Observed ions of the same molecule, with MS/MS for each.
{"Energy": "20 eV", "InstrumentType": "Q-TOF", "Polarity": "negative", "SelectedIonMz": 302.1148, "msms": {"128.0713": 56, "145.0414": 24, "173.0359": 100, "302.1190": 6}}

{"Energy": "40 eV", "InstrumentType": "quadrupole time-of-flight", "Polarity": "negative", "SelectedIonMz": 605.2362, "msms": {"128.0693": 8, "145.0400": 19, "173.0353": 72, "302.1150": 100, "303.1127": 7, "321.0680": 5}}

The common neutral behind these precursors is 303.1221 from 302.1148 as [M-H]-, 303.1217 from 605.2362 as [2M-H]-.
formula: C15H17N3O4
fragments: from the [M-H]- precursor, 173.0359 C9H5N2O2-; 145.0414 C8H5N2O-; 128.0713 C6H10NO2-
smiles: O=C(O)C1CCCCN1C(=O)Cn1c(=O)[nH]c2ccccc21
